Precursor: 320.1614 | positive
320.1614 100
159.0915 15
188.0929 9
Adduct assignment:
[M+H]+
Neutral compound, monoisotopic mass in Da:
319.1545
Formulas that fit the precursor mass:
C17H17N7 (-1.3 ppm), C19H20F3N (-2.1 ppm), C14H26NO5P (-2.3 ppm), C10H23F2N3O6 (-4.3 ppm), C14H18FN7O (-4.9 ppm); 16 CHNOPSFCl formulas within 5 ppm
Which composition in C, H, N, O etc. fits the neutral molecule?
C17H17N7
Give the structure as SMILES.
Cc1cc(N2CC(n3c(C)nc4ccccc43)C2)n2ncnc2n1
Instrument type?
Orbitrap ID-X
Which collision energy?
20% (normalized)
